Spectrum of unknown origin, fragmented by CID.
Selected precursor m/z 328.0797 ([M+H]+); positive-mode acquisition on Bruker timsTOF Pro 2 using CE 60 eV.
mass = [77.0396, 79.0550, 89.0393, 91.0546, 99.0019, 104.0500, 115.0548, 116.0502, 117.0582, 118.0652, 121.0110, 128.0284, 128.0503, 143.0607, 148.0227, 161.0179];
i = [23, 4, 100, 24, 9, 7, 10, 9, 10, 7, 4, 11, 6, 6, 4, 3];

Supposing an [M+H]+ ion, M works out to 328.0797 - 1.0073 = 327.0724 Da.
Mass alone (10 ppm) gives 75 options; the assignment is C13H17N3O3S2, error +3.9 ppm, RDBE 7.
Taking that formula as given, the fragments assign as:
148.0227 C8H6NS+, loss of C5H12N2O3S
128.0284 C4H6N3S+, loss of C9H12O3S
121.0110 C7H5S+, loss of C6H13N3O3S
115.0548 C9H7+, loss of C4H11N3O3S2
99.0019 C3H3N2S+, loss of C10H15NO3S
91.0546 C7H7+, loss of C6H11N3O3S2; benzyl/tropylium
89.0393 C7H5+, loss of C6H13N3O3S2
79.0550 C6H7+, loss of C7H11N3O3S2
77.0396 C6H5+, loss of C7H13N3O3S2; phenyl
Fragment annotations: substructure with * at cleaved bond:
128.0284 *N(C)c1nnc(C)s1
99.0019 *c1nnc(C)s1
91.0546 *Cc1cccc(*)c1
89.0393 *Cc1cccc(*)c1
Here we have 3-(ethoxymethyl)-N-methyl-N-(5-methyl-1,3,4-thiadiazol-2-yl)benzene-1-sulfonamide, C13H17N3O3S2, whose SMILES is CCOCc1cccc(S(=O)(=O)N(C)c2nnc(C)s2)c1.
